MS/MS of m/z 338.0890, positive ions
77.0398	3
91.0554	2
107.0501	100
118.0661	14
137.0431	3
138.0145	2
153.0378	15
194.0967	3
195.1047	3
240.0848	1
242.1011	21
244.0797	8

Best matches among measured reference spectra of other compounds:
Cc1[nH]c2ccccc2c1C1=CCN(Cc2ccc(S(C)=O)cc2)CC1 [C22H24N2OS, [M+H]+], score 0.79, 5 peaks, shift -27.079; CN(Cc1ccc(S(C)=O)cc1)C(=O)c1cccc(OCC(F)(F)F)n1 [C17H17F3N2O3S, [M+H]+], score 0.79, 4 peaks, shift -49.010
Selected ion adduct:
[M+H]+
Formula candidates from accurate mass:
C10H17Cl2N7O2 (-1.1 ppm), C16H19NO3S2 (+3.2 ppm), C9H22ClFN3O3PS (+7.5 ppm), C8H18F2N3O7P (-9.8 ppm); 80 CHNOPSFCl formulas within 10 ppm
Formula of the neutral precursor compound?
C16H19NO3S2
For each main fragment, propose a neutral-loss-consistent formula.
244.0797 C14H14NOS+; 242.1011 C15H16NS+; 153.0378 C8H9OS+; 137.0431 C8H9S+; 118.0661 C8H8N+; 77.0398 C6H5+
Propose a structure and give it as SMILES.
CN(Cc1ccc(S(C)=O)cc1)c1ccccc1S(C)(=O)=O
MS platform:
Bruker timsTOF Pro 2
CE:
40 eV
Collision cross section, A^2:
175.1
